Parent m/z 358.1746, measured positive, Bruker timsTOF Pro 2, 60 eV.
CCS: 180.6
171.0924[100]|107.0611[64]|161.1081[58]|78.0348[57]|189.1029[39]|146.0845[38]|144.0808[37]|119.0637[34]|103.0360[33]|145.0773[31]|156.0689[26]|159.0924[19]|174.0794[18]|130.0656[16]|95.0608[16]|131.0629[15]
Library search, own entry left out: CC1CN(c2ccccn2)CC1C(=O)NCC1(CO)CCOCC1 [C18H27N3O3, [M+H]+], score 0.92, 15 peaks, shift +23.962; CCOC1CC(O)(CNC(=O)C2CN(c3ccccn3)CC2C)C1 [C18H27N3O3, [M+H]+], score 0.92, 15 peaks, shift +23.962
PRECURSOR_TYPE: [M+H]+
Top-ranked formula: C17H22F3N3O2
What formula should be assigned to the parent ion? C17H23F3N3O2+
Annotated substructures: amide; pyridine; pyrrolidine; trifluoromethyl
Suggested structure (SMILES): CC1CN(c2ccccn2)CC1C(=O)NC1(C(F)(F)F)CCOCC1
